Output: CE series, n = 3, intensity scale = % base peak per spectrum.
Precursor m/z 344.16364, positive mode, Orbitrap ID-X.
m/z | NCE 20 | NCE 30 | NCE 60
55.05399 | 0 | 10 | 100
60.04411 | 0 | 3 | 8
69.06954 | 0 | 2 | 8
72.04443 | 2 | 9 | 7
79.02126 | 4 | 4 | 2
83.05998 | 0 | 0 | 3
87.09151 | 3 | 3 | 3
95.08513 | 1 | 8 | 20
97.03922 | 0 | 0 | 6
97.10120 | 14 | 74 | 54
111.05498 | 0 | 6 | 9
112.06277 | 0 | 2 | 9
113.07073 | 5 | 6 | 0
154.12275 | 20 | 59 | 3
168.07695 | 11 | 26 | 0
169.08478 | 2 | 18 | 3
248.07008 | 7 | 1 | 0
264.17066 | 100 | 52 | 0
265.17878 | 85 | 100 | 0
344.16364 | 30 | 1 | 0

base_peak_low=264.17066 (C14H22N3O2+); base_peak_high=55.05399 (C4H7+)
ADDUCT: [M+H]+
FRAGMENTS: 265.17878 C14H23N3O2+, 264.17066 C14H22N3O2+, 168.07695 C7H10N3O2+, 154.12275 C9H16NO+, 97.10120 C7H13+, 95.08513 C7H11+, 55.05399 C4H7+
FORMULA: C15H25N3O4S
SMILES: C1CCCCC1CN(C)C(=O)c1nnc(C(C)(C)S(C)(=O)=O)o1
